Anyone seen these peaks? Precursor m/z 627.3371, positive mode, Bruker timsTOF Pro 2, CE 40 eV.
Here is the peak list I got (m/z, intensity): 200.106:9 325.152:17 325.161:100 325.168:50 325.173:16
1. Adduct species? [2M+Na]+
2. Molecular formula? C16H22N4O2
3. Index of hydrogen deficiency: 8
4. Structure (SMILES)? C1CCC(c2ccc(CC)o2)N(C(=O)c2cnnn2CC)C1
